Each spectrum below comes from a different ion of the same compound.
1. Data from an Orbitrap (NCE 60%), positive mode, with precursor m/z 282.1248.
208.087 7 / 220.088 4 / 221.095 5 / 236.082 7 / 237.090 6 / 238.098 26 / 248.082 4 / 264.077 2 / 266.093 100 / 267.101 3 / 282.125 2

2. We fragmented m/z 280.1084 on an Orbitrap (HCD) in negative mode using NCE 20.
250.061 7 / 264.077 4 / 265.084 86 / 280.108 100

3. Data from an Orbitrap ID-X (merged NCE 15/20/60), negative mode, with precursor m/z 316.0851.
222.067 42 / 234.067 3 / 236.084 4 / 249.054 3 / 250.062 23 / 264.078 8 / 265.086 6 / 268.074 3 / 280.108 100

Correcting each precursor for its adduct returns 281.1175 from 282.1248 as [M+H]+, 281.1157 from 280.1084 as [M-H]-, 281.1157 from 316.0851 as [M+Cl]-.
Formula: C16H15N3O2
Fragments: from the [M+Cl]- precursor, 280.108 C16H14N3O2-; 265.086 C15H11N3O2-; 264.078 C15H10N3O2-; 250.062 C14H8N3O2-; 222.067 C13H8N3O-
Smiles: c1(Nc2ccccc2)ncnc2cc(OC)c(OC)cc12
